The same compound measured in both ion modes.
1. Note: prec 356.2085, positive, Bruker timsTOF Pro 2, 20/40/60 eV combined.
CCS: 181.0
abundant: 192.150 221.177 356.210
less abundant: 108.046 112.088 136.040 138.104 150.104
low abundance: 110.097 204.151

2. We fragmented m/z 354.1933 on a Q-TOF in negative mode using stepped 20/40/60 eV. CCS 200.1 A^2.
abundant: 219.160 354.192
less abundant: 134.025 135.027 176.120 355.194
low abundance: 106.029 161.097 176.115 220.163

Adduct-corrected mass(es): 355.2012 from 356.2085 as [M+H]+, 355.2006 from 354.1933 as [M-H]-.
FORMULA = C19H25N5O2
FRAGMENTS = from the [M-H]- precursor, 219.160 C12H19N4-; 176.120 C10H14N3-; 134.025 C7H4NO2-
SMILES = CC(C)c1n[nH]c(C2CN(C(=O)Cc3ccc(=O)[nH]c3)CC2C2CC2)n1
